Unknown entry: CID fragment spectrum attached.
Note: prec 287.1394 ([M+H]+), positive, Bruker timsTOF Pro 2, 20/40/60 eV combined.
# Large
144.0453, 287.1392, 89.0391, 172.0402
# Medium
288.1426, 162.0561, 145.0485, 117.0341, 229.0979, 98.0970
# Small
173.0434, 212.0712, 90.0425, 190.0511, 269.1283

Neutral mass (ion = [M+H]+): 287.1394 - 1.0073 = 286.1321 Da.
32 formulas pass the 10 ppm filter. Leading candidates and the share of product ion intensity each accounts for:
C8H20ClFN6O2 +0.3 ppm, 65%
C7H20FN6O3P +0.9 ppm, 71%
C16H18N2O3 +1.3 ppm, 92%
C8H22N4O5S +3.6 ppm, 66%
The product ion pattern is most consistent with C16H18N2O3 (mass error +1.3 ppm, RDBE 9).
Assigned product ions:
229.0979 C13H13N2O2+, loss of C3H6O
212.0712 C13H10NO2+, loss of C3H9NO
172.0402 C10H6NO2+, loss of C6H13NO
144.0453 C9H6NO+, loss of C7H13NO2
98.0970 C6H12N+, loss of C10H7NO3
Formula C16H18N2O3 - structure CC1CN(C(=O)c2cc3ccccc3c(=O)[nH]2)CC(C)O1.
